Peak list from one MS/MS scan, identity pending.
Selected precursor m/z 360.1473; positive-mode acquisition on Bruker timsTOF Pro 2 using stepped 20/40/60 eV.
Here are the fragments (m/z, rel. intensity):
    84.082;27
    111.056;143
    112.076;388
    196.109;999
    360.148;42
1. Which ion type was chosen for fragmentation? [M+H]+
2. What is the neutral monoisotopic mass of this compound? 359.1394
3. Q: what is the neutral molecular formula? C17H18FN5O3
4. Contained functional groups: tertiary amine; benzene ring; morpholine; aryl fluoride
5. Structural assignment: Cc1nnc(C2CN(Cc3nc(-c4ccc(F)cc4)no3)CC(C)O2)o1
